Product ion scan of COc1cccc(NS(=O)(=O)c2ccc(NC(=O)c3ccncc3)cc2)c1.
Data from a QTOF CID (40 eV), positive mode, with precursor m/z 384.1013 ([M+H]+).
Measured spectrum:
93.0573	8	C6H7N+
94.0651	19	C6H8N+
95.0491	5	C6H7O+
106.0288	13	C6H4NO+
122.0603	11	C7H8NO+
123.0680	92	C7H9NO+
197.0711	28	C12H9N2O+
198.0791	100
